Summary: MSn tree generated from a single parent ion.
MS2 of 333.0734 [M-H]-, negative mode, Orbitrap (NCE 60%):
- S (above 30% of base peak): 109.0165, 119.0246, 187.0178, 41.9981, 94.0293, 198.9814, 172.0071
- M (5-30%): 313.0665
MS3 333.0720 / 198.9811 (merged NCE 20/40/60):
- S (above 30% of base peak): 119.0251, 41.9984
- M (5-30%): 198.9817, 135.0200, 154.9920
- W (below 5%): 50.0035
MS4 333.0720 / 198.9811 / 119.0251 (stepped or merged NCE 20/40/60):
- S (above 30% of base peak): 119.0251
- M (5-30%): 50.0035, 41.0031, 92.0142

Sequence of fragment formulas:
C13H15F2N2O4S-, minus C7H12F2 gives C6H3N2O4S-
1. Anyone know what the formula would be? C13H16F2N2O4S
2. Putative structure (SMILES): FC1(F)CCC(C(=O)NS(=O)(=O)c2ccc(OC)nc2)CC1
